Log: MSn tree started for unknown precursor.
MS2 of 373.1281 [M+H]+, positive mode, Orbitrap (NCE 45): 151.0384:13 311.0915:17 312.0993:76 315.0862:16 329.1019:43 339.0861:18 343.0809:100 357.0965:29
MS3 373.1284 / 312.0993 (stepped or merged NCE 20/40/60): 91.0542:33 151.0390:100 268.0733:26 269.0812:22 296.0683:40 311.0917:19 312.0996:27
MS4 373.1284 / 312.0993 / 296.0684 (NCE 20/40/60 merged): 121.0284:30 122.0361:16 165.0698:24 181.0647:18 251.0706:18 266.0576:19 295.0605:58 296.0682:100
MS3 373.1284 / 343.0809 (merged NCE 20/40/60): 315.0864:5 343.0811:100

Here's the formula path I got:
C20H21O7+, minus C2H5O2 gives C18H16O5+, minus CH4 gives C17H12O5+
C20H21O7+, minus C2H6 gives C18H15O7+
Q: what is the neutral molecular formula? C20H20O7. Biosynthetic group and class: Shikimates and Phenylpropanoids; Flavonoids; Flavones. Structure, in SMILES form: c1(OC)ccc(-c2cc(=O)c3c(OC)c(OC)c(OC)cc3o2)cc1OC. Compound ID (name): Sinensetin. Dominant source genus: Citrus.
